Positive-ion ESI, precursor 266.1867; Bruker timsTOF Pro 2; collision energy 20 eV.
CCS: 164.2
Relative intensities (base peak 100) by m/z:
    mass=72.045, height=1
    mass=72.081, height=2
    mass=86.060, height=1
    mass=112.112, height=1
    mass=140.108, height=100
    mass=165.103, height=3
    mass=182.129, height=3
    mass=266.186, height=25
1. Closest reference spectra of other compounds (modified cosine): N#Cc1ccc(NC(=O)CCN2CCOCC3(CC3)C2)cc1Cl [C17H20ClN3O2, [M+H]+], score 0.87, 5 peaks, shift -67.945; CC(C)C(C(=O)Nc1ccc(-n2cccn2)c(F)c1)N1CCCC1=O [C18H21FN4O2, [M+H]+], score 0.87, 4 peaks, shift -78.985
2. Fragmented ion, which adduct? [M+H]+
3. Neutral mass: 265.1790
4. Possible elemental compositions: C7H23N9S (-1.1 ppm), C14H23N3O2 (+1.5 ppm), C11H24FN3O3 (-2.8 ppm), C9H24ClN7 (+4.7 ppm); 7 CHNOPSFCl formulas within 10 ppm
5. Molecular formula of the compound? C14H23N3O2
6. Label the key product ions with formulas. 182.129 C9H16N3O+; 165.103 C9H13N2O+; 140.108 C8H14NO+
7. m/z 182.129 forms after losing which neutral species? C5H8O
8. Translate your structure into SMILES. CC(C)(C)c1nc(CN2CCOCC3(CC3)C2)no1
